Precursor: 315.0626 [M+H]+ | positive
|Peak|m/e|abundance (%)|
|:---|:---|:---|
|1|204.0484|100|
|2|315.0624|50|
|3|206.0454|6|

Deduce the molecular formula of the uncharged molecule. C16H14N2OS2. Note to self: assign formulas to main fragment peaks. 204.0484 C11H10NOS+. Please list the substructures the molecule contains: methoxy, thioether, benzene ring, pyridine, thiazole. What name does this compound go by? 2-({[2-(4-methoxyphenyl)-1,3-thiazol-4-yl]methyl}sulfanyl)pyridine. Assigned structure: COc1ccc(-c2nc(CSc3ccccn3)cs2)cc1. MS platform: Bruker timsTOF Pro 2. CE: 20 eV. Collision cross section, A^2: 168.1.
